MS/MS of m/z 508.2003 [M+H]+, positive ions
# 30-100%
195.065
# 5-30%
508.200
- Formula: C26H29N5O4S
- Top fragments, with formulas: 195.065 C10H11O4+
- Substructures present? amide, methoxy, secondary amine, tertiary amine, benzene ring, piperazine, imidazole
- Which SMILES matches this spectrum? O(C)c1c(OC)cc(C(=O)Nc2ccccc2-c2cn3c(CN4CCNCC4)csc3n2)cc1OC
- Instrument: Orbitrap ID-X
- Energy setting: NCE 20
